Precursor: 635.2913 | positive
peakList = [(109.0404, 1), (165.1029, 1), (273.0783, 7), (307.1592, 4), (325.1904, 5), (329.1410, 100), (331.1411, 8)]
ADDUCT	[2M+Na]+
FORMULA	C15H22N4OS
FRAGMENTS	329.1410 C15H22N4NaOS+, 273.0783 C11H14N4NaOS+
GROUPS	amide; pyrazole; thiazole
SMILES	Cc1c(C(=O)N(C)CCc2nccs2)cnn1C(C)(C)C
INSTRUMENT	Bruker timsTOF Pro 2
COLLISION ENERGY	20/40/60 eV combined
CCS	250.8
